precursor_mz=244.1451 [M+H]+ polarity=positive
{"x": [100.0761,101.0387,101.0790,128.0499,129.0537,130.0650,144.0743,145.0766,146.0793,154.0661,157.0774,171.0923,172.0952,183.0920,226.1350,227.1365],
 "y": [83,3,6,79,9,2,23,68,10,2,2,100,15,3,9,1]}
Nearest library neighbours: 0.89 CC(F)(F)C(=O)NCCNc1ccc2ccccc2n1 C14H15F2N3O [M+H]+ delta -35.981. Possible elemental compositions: C6H19ClFN7 (+1.5 ppm), C11H18FN3O2 (-2.0 ppm), C14H17N3O (+2.7 ppm), C9H17F4N3 (+8.1 ppm), C7H14FN9 (+9.1 ppm); 8 CHNOPSFCl formulas within 10 ppm. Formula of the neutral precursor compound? C14H17N3O. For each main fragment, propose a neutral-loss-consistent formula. 226.1350 C14H16N3+, 171.0923 C11H11N2+, 145.0766 C9H9N2+, 128.0499 C9H6N+, 100.0761 C5H10NO+. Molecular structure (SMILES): CCC(=O)NCCNc1ccc2ccccc2n1. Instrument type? Bruker timsTOF Pro 2. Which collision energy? 40 eV. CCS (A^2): 154.7.
